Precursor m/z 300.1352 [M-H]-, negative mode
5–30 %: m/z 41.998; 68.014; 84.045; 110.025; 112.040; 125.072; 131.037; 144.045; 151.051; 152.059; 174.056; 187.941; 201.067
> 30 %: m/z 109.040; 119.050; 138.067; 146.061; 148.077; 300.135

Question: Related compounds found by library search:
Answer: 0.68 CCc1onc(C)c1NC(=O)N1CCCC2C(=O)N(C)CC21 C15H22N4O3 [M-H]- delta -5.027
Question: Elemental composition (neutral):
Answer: C16H19N3O3
Question: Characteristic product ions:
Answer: 41.998 = cyanate
Question: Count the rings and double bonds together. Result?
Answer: 9
Question: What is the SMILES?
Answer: CCc1onc(C)c1NC(=O)N1CCc2ccc(O)cc2C1
Question: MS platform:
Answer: Orbitrap ID-X
Question: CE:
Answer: stepped or merged NCE 20/30/60
